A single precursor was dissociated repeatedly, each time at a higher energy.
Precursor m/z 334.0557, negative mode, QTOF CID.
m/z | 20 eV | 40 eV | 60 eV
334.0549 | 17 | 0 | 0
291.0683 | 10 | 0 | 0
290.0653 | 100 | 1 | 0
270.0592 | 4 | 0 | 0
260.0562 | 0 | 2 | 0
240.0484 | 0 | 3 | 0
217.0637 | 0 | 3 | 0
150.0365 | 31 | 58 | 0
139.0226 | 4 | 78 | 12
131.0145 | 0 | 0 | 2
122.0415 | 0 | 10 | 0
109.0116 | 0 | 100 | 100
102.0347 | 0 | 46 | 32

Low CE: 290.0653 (C15H13FNO2S-) most intense. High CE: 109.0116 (C6H5S-) most intense.
- What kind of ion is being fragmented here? [M-H]-
- For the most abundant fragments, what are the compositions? 290.0653 C15H13FNO2S-; 150.0365 C8H5FNO-; 139.0226 C7H7OS-; 109.0116 C6H5S-; 102.0347 C7H4N-
- What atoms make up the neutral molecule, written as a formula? C16H14FNO4S
- Which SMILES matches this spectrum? O=C(O)Cc1ccc(NC(=O)c2cc3c(s2)CCOC3)cc1F
